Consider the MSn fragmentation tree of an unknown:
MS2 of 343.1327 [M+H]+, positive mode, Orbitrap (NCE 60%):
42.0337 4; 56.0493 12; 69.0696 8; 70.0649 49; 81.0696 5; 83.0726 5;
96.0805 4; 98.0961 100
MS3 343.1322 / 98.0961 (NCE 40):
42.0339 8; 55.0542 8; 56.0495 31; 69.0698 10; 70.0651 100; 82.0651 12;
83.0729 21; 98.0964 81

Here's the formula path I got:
C15H23N2O5S+, minus C9H11NO5S gives C6H12N+
Formula: C15H22N2O5S
Name: methyl 2-methoxy-4-[(2-methylpiperidin-3-yl)sulfamoyl]benzoate
Smiles: COC(=O)c1ccc(S(=O)(=O)NC2CCCNC2C)cc1OC
